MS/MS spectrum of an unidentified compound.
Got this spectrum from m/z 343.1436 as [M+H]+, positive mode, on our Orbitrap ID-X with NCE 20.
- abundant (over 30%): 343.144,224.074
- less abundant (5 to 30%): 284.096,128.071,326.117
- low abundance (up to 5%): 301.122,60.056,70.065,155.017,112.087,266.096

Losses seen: H3N (ammonia) to 326.117. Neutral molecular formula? C14H22N4O4S. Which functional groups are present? ester; methoxy; sulfonamide; guanidine; benzene ring. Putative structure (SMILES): COC(=O)C(CCCN=C(N)N)NS(=O)(=O)c1ccc(C)cc1. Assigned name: Tame.
